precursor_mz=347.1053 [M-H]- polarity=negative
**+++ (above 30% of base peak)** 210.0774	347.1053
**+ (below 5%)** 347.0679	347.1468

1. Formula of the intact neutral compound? C18H13FN6O
2. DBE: 15
3. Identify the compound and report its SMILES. Cc1c(C(=O)Nc2ccc(F)cc2)cnc2nc(-c3cccnc3)nn12
4. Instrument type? Orbitrap ID-X
5. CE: NCE 20%
